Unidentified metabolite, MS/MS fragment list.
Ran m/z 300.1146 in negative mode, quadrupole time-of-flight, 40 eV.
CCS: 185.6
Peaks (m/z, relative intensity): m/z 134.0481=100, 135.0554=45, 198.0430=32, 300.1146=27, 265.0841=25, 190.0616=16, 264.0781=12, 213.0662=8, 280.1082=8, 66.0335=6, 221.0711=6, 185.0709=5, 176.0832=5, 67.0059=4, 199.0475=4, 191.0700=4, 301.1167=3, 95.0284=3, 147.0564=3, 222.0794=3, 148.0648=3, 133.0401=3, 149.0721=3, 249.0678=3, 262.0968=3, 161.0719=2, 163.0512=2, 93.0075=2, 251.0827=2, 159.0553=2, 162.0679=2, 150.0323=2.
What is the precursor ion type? [M-H]-. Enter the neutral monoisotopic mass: 301.1227. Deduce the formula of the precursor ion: C16H15FN3O2-. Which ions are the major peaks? 280.1082 C16H14N3O2-, 265.0841 C15H11N3O2-, 264.0781 C15H10N3O2-, 191.0700 C9H9N3O2-, 190.0616 C9H8N3O2-, 176.0832 C9H10N3O-, 134.0481 C7H6N2O-, 95.0284 C6H4F-. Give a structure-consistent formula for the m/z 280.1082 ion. C16H14N3O2-. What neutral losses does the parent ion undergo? FH (hydrogen fluoride) to 280.1082. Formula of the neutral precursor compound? C16H16FN3O2. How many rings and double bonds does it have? 10. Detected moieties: amide, benzene ring, pyrimidine, aryl fluoride. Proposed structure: CN(Cc1ccccc1F)C(=O)c1cc(=O)[nH]c(C2CC2)n1.
